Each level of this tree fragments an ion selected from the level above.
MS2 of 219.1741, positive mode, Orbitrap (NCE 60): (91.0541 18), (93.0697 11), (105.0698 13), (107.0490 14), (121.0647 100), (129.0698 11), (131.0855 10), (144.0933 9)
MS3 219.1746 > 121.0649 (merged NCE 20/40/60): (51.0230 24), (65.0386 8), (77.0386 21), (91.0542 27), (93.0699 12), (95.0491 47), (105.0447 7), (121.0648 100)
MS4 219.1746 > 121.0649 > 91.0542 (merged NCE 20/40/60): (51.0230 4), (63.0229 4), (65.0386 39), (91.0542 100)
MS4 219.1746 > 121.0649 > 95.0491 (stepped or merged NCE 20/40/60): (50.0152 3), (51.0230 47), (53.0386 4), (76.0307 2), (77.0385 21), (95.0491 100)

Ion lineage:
C15H23O+ -(C7H14)-> C8H9O+ -(CH2O)-> C7H7+
C15H23O+ -(C7H14)-> C8H9O+ -(C2H2)-> C6H7O+
1. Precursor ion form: [M+H]+
2. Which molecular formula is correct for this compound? C15H22O
3. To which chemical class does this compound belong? Lipids and lipid-like molecules > Prenol lipids > Sesquiterpenoids
4. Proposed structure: CC1CCCC2=CC(=O)C3C(C3(C)C)C21C
5. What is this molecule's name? Aristolone
6. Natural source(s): Laurencia similis, Cyperus rotundus, Axinyssa isabela, Porella cordaeana, among others
